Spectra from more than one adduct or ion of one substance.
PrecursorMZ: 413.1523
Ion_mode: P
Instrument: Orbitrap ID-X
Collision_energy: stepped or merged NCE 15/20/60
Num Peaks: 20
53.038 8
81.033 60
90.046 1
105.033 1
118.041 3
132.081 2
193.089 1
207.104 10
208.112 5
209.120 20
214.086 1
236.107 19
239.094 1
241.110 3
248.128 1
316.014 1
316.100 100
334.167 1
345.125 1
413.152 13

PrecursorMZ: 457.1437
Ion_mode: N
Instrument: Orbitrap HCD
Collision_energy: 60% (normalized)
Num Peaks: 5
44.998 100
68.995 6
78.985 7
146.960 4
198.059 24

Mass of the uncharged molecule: 412.1450 from 413.1523 as [M+H]+; 412.1455 from 457.1437 as [M+HCOO]-.
Question: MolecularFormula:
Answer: C22H24N2O4S
Question: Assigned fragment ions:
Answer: from the [M+HCOO]- precursor, 198.059 C9H12NO2S-
Question: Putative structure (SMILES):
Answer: Cc1ccc(N(Cc2ccc(C(=O)NCc3ccco3)cc2)S(C)(=O)=O)cc1C
